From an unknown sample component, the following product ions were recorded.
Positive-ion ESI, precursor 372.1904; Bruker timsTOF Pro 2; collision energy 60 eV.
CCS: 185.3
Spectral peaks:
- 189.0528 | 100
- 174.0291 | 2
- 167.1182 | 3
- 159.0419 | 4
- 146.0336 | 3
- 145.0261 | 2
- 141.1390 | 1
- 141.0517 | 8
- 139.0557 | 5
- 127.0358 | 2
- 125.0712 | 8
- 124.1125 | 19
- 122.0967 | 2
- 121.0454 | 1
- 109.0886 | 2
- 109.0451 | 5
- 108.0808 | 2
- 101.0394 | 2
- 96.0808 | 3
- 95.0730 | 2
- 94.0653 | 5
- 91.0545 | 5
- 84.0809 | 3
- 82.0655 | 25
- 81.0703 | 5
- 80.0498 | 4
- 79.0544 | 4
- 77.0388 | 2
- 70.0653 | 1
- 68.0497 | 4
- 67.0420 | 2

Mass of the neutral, [M+H]+ basis: 372.1904 - 1.0073 = 371.1831 Da
Formula: C18H24F3N3O2, +2.9 ppm, RDBE 7 (one of 60 candidates at 10 ppm).
Main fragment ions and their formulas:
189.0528 C9H8F3O+, loss of C9H17N3O
125.0712 C6H9N2O+, loss of C12H16F3NO
124.1125 C8H14N+, loss of C10H11F3N2O2
94.0653 C6H8N+, loss of C12H17F3N2O2
91.0545 C7H7+, loss of C11H18F3N3O2; benzyl/tropylium
82.0655 C5H8N+, loss of C13H17F3N2O2
81.0703 C6H9+, loss of C12H16F3N3O2
Best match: COc1ccc(CNC(=O)NC2CC(C)N(C3CC3)C2)c(C(F)(F)F)c1 [C18H24F3N3O2]
